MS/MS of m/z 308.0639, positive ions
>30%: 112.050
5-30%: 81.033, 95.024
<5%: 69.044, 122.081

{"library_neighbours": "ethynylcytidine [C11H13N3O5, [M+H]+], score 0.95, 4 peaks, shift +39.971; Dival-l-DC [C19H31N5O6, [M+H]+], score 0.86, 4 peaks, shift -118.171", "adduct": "[M+H]+", "formula": "C9H14N3O7P", "rdbe": "5", "class": "Pyrimidine nucleotides", "name": "[(2R,3S,5R)-3-hydroxy-5-(2-hydroxy-4-iminopyrimidin-1-yl)oxolan-2-yl]methyl dihydrogen phosphate", "smiles": "Nc1ccn(C2CC(O)C(COP(=O)(O)O)O2)c(=O)n1", "instrument": "Orbitrap ID-X", "collision_energy": "stepped or merged NCE 15/20/60"}
